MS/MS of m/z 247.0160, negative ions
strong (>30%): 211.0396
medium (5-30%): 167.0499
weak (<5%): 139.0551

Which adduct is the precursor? [M+Cl]-
Neutral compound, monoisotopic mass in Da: 212.0473
Anyone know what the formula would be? C13H8O3
Assigned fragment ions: 211.0396 C13H7O3-, 167.0499 C12H7O-
Assign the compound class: Coumarins and derivatives
What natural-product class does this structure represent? Shikimates and Phenylpropanoids / Coumarins
Canonical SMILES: O=c1oc2cc(O)ccc2c2ccccc12
Name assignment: urolithin B
Taxonomic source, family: Lythraceae
Which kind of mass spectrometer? Orbitrap ID-X
Collision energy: merged NCE 15/20/60
